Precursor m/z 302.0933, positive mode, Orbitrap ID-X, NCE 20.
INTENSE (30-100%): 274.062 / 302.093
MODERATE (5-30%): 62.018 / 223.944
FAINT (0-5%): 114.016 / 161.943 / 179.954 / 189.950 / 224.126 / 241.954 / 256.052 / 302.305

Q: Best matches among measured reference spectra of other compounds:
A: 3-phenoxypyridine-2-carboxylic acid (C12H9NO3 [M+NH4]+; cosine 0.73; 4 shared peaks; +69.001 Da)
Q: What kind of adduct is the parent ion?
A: [M+H]+
Q: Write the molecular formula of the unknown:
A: C15H12FN3O3
Q: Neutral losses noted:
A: C2H4 (ethylene) to 274.062, C2H6O (ethanol) to 256.052
Q: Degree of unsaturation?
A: 11
Q: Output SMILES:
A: CCOC(=O)c1cn2cc(-c3ccc(F)cc3)[nH]c(=O)c2n1
Q: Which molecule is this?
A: ethyl 6-(4-fluorophenyl)-8-oxo-7H,8H-imidazo[1,2-a]pyrazine-2-carboxylate
